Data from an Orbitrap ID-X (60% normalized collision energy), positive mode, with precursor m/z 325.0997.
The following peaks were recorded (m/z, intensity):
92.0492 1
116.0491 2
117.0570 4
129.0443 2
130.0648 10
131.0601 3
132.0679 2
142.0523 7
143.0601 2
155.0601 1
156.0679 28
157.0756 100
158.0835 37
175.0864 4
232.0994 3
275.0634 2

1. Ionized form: [M+H]+
2. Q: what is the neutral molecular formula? C18H16N2O2S
3. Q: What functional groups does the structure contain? ester, methoxy, thioether, benzene ring
4. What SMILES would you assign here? COC(=O)c1ccccc1SCc1nc2ccccc2nc1C
